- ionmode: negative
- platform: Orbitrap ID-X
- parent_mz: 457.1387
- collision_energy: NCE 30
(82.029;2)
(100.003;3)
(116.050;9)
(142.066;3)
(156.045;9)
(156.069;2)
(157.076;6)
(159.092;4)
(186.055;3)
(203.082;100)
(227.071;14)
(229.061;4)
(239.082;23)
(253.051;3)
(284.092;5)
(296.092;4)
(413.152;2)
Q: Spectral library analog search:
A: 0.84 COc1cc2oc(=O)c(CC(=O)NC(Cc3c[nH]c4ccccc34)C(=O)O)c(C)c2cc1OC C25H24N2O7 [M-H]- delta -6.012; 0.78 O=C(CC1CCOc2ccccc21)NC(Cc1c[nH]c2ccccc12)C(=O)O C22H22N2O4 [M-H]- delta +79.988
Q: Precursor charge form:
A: [M-H]-
Q: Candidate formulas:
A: C19H33ClFO5PS (+0.2 ppm), C13H26F4N4O7S (+0.3 ppm), C15H32ClN6O2PS2 (+1.2 ppm), C18H26N4O8S (-2.5 ppm), C26H22N2O6 (-4.0 ppm); 151 CHNOPSFCl formulas within 5 ppm
Q: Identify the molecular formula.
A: C26H22N2O6
Q: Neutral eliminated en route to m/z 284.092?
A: C10H7NO2
Q: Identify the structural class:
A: Coumarins and derivatives / Furanocoumarins
Q: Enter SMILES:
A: Cc1coc2cc3oc(=O)c(CC(=O)NC(Cc4c[nH]c5ccccc45)C(=O)O)c(C)c3cc12
Q: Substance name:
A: EiM07-29544
